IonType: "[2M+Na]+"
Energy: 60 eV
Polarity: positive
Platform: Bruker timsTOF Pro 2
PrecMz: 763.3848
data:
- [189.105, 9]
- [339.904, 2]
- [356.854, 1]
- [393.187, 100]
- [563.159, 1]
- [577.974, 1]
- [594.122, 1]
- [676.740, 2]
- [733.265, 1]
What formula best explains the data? C18H25F3N4O
SMILES: C1CCCN(c2ncccc2C(=O)N2CCN(CC(F)(F)F)C(C)C2)C1
Name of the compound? 2-methyl-4-[2-(piperidin-1-yl)pyridine-3-carbonyl]-1-(2,2,2-trifluoroethyl)piperazine
